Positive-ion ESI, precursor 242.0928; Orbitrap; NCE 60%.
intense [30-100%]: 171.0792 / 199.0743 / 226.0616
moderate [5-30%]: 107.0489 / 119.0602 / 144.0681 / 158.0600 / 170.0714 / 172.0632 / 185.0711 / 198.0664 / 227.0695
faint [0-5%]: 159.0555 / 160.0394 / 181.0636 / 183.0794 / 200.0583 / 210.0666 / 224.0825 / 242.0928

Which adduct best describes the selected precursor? [M+H]+
Major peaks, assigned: 226.0616 C12H8N3O2+; 171.0792 C10H9N3+; 170.0714 C10H8N3+
The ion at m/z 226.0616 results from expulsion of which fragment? CH4
Suggest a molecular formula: C13H11N3O2
What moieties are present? lactam; methoxy; benzene ring; imidazole
Can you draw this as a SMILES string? COc1ccc2c(c1)C(=Cc1cnc[nH]1)C(=O)N2
